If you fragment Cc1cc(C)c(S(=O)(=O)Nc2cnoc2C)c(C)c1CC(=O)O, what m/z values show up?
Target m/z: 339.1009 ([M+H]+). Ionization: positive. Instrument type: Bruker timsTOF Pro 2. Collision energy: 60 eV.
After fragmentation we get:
mz,intensity
162.0696,6
149.0969,11
131.0868,38
129.0717,13
121.1020,11
119.0854,13
117.0709,8
116.0626,51
115.0547,40
107.0857,20
105.0705,62
103.0552,29
93.0701,13
91.0549,100
79.0557,25
77.0393,20
